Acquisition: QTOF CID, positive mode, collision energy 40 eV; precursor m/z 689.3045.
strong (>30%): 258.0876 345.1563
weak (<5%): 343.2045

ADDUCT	[2M+H]+
FORMULA	C17H20N4O4
FRAGMENTS	345.1563 C17H21N4O4+, 258.0876 C13H12N3O3+
SMILES	Cc1ccc(NC(=O)c2c[nH]c(=O)n2C)cc1C(=O)N1CCOCC1
